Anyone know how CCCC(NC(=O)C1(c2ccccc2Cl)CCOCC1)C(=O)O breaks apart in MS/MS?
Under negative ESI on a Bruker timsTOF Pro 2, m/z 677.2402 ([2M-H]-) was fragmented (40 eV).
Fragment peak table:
strong (>30%): 338.116
medium (5-30%): 202.087 302.140
weak (<5%): 258.150
